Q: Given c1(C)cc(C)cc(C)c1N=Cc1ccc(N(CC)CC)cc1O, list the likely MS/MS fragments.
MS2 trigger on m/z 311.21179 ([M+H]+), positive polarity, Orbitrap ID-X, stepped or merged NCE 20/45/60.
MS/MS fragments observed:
**Low (<5%)** 119.08564 [C9H11+], 134.06019 [C8H8NO+], 134.09650 [C9H12N+], 166.12285 [C10H16NO+], 163.09933 [C10H13NO+], 122.06012 [C7H8NO+], 138.09153 [C8H12NO+]
**Mid (5-30%)** 131.07303 [C9H9N+], 146.09658 [C10H12N+], 267.14929 [C17H19N2O+], 150.12783 [C10H16N+]
**High (>30%)** 311.21192 [C20H27N2O+], 178.12279
